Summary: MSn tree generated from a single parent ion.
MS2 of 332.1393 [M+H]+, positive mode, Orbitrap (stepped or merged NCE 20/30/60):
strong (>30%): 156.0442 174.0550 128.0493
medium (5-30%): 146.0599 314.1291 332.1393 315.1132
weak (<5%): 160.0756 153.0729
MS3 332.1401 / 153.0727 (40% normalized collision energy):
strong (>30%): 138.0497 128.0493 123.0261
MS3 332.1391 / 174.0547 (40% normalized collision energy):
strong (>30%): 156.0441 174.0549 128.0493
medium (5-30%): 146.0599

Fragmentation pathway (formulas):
C20H18N3O2+, minus C10H10N2 gives C10H8NO2+
- Which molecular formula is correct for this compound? C20H17N3O2
- Can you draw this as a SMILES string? NC(=O)c1cccc2c1CCCN2C(=O)c1cccc2cccnc12
